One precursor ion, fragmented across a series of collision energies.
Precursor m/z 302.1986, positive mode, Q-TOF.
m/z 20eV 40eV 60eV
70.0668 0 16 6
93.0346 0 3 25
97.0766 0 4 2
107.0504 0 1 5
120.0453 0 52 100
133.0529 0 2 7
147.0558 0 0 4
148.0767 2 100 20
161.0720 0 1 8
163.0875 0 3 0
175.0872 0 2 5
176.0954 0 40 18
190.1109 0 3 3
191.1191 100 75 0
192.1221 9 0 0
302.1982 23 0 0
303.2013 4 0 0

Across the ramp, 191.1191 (C11H15N2O+) is the base peak at the low end and 120.0453 (C7H6NO+) at the high end.
Question: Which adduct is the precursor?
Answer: [M+H]+
Question: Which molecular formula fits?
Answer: C16H23N5O
Question: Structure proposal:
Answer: CCc1nnc(CN2CCN(c3ccc(O)cc3)CC2)n1C
Question: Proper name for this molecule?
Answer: 4-{4-[(5-ethyl-4-methyl-4H-1,2,4-triazol-3-yl)methyl]piperazin-1-yl}phenol
